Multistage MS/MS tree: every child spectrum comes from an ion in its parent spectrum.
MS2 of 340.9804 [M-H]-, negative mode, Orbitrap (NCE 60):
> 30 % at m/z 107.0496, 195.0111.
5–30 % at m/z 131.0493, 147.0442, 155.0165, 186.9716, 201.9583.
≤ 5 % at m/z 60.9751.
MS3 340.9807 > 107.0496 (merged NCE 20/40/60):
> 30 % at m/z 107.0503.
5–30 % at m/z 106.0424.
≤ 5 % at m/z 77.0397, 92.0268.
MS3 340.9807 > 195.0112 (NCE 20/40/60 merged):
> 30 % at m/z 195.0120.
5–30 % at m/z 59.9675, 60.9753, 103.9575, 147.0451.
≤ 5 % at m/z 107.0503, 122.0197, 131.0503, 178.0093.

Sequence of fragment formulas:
C15H11Cl2O3S- -(C6H4Cl2)-> C9H7O3S-
Write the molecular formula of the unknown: C15H12Cl2O3S
Predicted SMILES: Cc1ccc(S(=O)(=O)CC(=O)c2ccc(Cl)c(Cl)c2)cc1
